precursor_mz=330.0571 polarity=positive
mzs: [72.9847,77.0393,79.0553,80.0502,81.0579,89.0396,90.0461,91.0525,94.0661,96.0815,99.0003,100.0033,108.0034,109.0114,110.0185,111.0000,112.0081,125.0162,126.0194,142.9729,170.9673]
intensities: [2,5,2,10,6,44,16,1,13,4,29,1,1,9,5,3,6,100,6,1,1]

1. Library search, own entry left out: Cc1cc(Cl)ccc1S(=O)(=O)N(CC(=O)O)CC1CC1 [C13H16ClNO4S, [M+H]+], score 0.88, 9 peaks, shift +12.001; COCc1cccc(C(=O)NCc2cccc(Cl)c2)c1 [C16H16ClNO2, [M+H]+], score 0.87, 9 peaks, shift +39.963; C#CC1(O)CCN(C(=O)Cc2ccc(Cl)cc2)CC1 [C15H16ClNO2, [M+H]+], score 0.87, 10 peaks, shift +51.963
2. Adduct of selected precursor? [M+H]+
3. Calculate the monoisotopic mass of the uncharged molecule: 329.0489
4. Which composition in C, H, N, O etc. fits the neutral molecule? C14H16ClNO4S
5. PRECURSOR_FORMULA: C14H17ClNO4S+
6. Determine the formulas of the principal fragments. 125.0162 C7H6Cl+, 94.0661 C6H8N+, 89.0396 C7H5+
7. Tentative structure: Cc1cc(Cl)ccc1S(=O)(=O)N1CC2CC1(C(=O)O)C2C
8. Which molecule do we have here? rac-(1R,4S,5S)-2-(4-chloro-2-methylbenzenesulfonyl)-5-methyl-2-azabicyclo[2.1.1]hexane-1-carboxylic acid
9. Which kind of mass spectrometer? Bruker timsTOF Pro 2
10. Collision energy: 60 eV
11. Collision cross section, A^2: 165.1
